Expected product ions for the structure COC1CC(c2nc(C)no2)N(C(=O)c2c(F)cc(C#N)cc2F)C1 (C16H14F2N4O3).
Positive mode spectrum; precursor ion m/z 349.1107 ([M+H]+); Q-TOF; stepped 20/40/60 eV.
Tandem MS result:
88.0182: 2
138.0155: 8
166.0104: 100
233.0520: 5
265.0786: 38
349.1108: 9
